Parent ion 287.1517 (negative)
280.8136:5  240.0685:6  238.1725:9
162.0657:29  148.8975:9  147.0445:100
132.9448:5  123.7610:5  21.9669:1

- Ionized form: [M-H]-
- State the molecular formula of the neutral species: C15H20N4O2
- Can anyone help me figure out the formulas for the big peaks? 162.0657 C8H8N3O-
- Please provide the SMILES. CCC1(NC(=O)Nc2cc(-c3ccco3)nn2C)CCC1
- Which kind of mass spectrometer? Bruker timsTOF Pro 2
- Collision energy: 40 eV
- Collision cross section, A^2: 185.6
